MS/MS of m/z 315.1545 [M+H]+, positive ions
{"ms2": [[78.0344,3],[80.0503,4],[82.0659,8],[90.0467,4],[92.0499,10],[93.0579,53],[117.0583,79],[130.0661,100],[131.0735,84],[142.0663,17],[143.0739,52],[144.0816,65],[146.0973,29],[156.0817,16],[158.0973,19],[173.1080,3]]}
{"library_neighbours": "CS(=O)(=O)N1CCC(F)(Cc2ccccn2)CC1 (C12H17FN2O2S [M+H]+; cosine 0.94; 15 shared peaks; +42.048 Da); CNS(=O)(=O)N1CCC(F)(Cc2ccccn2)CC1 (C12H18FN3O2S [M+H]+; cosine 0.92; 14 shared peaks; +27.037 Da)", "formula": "C15H23FN2O2S", "fragments": "131.0735 C9H9N+, 92.0499 C6H6N+, 90.0467 C7H6+, 82.0659 C5H8N+", "smiles": "CC(C)CS(=O)(=O)N1CCC(F)(Cc2ccccn2)CC1", "instrument": "Bruker timsTOF Pro 2", "collision_energy": "60 eV"}
